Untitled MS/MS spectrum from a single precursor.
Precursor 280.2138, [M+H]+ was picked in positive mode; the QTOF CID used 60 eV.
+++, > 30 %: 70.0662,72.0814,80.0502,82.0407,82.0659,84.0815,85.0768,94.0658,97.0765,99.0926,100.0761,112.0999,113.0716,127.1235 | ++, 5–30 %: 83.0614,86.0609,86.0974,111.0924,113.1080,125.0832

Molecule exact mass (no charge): 279.2059
Parent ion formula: C14H26N5O+
Fragmentation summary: 127.1235 C7H15N2+; 97.0765 C5H9N2+; 94.0658 C6H8N+; 84.0815 C5H10N+; 80.0502 C5H6N+
How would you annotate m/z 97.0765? C5H9N2+
Single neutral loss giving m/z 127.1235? C7H11N3O
What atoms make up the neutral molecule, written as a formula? C14H25N5O
Total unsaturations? 5
Notes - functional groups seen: lactam, tertiary amine, piperazine
Any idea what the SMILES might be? CCN1CCN(Cc2cn(C(C)(C)C)nn2)C(C)C1=O
